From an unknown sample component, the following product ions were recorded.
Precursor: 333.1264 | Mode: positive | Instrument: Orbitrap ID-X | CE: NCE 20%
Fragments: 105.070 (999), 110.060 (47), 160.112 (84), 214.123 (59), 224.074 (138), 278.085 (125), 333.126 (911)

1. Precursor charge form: [M+H]+
2. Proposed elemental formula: C17H20N2O3S
3. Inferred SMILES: Cc1cc(OC2CN(S(=O)(=O)CCc3ccccc3)C2)ccn1
